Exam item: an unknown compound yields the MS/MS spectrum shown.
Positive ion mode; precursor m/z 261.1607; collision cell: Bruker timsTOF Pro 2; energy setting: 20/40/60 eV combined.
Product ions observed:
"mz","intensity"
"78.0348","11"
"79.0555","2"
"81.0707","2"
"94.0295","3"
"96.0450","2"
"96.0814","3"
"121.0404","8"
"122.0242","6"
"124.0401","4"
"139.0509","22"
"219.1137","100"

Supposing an [M+H]+ ion, M works out to 261.1607 - 1.0073 = 260.1534 Da.
My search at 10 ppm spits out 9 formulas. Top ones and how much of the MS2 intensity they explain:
C12H21FN2O3 -0.8 ppm, 4%
C15H20N2O2 +3.6 ppm, 91%
C10H21ClN6 +6.9 ppm, 65%
C12H24N2O2S -9.3 ppm, 3%
C8H17FN8O +9.6 ppm, 6%
Fragment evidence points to C15H20N2O2; deviation +3.6 ppm, 7 rings plus double bonds.
How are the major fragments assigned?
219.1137 C12H15N2O2+, loss of propene (C3H6)
139.0509 C6H7N2O2+, loss of C9H14
124.0401 C6H6NO2+, loss of C9H15N
122.0242 C6H4NO2+, loss of C9H17N
121.0404 C6H5N2O+, loss of C9H16O
94.0295 C5H4NO+, loss of C10H17NO
78.0348 C5H4N+, loss of C10H17NO2
Output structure CC(C)Oc1ccc(C(=O)NC2CC=CCC2)cn1, formula C15H20N2O2.
